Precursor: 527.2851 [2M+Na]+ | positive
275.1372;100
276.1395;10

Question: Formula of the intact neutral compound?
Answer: C13H20N2O3
Question: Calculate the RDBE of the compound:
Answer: 5
Question: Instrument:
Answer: Bruker timsTOF Pro 2
Question: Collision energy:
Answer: 20 eV
Question: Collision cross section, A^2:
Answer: 224.1
